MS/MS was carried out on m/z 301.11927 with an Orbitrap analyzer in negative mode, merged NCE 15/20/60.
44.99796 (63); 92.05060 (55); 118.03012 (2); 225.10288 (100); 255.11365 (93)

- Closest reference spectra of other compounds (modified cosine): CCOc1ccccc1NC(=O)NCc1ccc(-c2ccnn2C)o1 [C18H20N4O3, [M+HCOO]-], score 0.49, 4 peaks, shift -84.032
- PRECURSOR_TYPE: [M+HCOO]-
- Possible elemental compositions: C15H16N2O2 (-0.4 ppm), C7H20N4O4S (+2.1 ppm), C8H16N8S (-3.1 ppm), C9H22Cl2N4 (-4.2 ppm); 11 CHNOPSFCl formulas within 5 ppm
- From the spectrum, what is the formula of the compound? C15H16N2O2
- Identify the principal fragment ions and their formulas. 255.11365 C15H15N2O2-, 225.10288 C14H13N2O-, 92.05060 C6H6N-
- Compound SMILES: O=C(Cc1cccnc1)NC(CO)c1ccccc1
